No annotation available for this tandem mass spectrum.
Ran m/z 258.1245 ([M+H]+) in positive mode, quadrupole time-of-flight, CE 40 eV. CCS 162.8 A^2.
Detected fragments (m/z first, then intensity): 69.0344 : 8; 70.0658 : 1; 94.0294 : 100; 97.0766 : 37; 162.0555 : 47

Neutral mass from [M+H]+: 258.1245 - 1.0073 = 257.1172 Da.
Mass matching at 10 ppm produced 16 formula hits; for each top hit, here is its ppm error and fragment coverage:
C11H16FN3O3 -1.3 ppm, 100%
C14H15N3O2 +3.1 ppm, 100%
C7H12FN9O +9.1 ppm, 100%
Fragment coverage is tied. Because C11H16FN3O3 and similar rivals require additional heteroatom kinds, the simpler C14H15N3O2 is chosen (+3.1 ppm; RDBE 9).
Given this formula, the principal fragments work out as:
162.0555 C9H8NO2+, loss of C5H8N2
97.0766 C5H9N2+, loss of C9H7NO2
94.0294 C5H4NO+, loss of C9H12N2O
69.0344 C4H5O+, loss of C10H11N3O
Structural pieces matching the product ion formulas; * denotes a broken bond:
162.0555 *Cc1nc(-c2ccco2)oc1C
97.0766 *n1cnc(C)c1C
94.0294 *Cc1nc(*)oc1C
69.0344 *c1ccco1
Confirmed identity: 4-[(4,5-dimethyl-1H-imidazol-1-yl)methyl]-2-(furan-2-yl)-5-methyl-1,3-oxazole, C14H15N3O2, Cc1oc(-c2ccco2)nc1Cn1cnc(C)c1C
